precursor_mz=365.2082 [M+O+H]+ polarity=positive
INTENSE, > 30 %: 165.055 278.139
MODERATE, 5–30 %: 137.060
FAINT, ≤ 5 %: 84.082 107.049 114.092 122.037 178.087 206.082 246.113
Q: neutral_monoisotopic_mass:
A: 348.2049
Q: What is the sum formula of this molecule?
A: C19H28N2O4
Q: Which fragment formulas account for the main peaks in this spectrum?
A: 278.139 C15H20NO4+, 165.055 C9H9O3+, 137.060 C8H9O2+
Q: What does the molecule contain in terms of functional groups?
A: amide; methoxy; tertiary amine; benzene ring; pyrrolidine
Q: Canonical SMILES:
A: COc1cc(OC)cc(C(=O)N2CC(OC)CC2CN2CCCC2)c1
Q: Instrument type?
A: Bruker timsTOF Pro 2
Q: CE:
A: 40 eV
Q: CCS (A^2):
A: 191.3
